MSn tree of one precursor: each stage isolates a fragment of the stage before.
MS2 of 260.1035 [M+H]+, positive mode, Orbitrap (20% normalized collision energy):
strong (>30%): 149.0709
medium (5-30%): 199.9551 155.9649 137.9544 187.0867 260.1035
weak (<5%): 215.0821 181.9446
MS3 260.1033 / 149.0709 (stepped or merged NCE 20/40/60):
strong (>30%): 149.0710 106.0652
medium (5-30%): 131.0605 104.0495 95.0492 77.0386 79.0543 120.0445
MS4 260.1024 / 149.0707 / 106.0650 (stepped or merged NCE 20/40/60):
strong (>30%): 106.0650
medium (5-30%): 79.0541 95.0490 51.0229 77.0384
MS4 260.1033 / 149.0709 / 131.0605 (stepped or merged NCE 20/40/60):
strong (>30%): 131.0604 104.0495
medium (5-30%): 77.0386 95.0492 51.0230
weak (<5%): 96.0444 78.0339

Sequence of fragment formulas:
C13H14N3O3+, minus C5H5NO2 gives C8H9N2O+, minus CHNO gives C7H8N+
C13H14N3O3+, minus C5H5NO2 gives C8H9N2O+, minus H2O gives C8H7N2+
{"formula": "C13H13N3O3", "class": "Organoheterocyclic compounds > Isoindoles and derivatives > Isoindolines", "smiles": "Nc1cccc2c1CN(C1CCC(=O)NC1=O)C2=O", "name": "Lenalidomide"}
